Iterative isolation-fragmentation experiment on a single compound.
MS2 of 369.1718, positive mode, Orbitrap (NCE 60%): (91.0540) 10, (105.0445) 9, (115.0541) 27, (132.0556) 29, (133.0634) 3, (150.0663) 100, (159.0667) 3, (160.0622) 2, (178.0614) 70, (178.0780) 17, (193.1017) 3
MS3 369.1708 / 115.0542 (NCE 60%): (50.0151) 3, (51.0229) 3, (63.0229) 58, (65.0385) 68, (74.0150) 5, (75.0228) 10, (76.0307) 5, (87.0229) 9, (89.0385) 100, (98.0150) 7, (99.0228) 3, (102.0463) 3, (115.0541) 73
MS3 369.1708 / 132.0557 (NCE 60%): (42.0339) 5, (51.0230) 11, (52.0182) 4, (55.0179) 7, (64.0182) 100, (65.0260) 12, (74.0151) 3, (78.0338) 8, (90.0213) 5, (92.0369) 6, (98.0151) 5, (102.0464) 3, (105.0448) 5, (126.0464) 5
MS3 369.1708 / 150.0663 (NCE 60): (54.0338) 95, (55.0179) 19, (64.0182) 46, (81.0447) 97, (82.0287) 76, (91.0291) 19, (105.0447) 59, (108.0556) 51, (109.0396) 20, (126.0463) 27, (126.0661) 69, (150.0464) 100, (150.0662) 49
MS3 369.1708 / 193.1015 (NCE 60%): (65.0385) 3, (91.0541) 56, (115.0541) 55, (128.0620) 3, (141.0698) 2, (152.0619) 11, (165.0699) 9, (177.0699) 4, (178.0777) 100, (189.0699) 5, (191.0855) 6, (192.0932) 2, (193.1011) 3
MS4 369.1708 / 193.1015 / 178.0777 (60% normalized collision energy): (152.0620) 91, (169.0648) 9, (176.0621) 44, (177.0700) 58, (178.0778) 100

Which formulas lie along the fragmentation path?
C23H21N4O+, minus C14H14N4O gives C9H7+
C23H21N4O+, minus C16H15NO gives C7H6N3+
C23H21N4O+, minus C8H8N4O gives C15H13+, minus CH3 gives C14H10+
1. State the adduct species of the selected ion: [M+H]+
2. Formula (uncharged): C23H20N4O
3. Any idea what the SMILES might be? Cc1nc2nccc(C(=O)N3CCc4ccccc4C3c3ccccc3)c2[nH]1
